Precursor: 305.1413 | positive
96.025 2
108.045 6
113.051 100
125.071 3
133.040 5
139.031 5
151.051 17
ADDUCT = [M+H]+
CANDIDATE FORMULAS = C15H17FN4O2 (+1.5 ppm), C13H22FN2O3P (-3.9 ppm), C8H22F2N6S2 (+8.2 ppm), C11H23ClF2N2O3 (-8.2 ppm); 35 CHNOPSFCl formulas within 10 ppm
FORMULA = C15H17FN4O2
FRAGMENTS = 151.051 C7H7N2O2+, 139.031 C6H4FN2O+, 113.051 C5H6FN2+
RDBE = 9
GROUPS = urea; pyridine; aryl fluoride
SMILES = CC(C)Oc1ccc(CNC(=O)Nc2ccncc2F)cn1
INSTRUMENT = Bruker timsTOF Pro 2
COLLISION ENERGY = 40 eV
CCS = 178.6
